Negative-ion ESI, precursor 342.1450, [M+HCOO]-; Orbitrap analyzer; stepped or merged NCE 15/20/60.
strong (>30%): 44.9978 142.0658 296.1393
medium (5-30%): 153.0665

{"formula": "C17H19N3O2", "groups": "amide, urea, benzene ring, pyrrolidine", "smiles": "O=C(NCC(=O)N1CCCC1)Nc1ccc2ccccc2c1"}
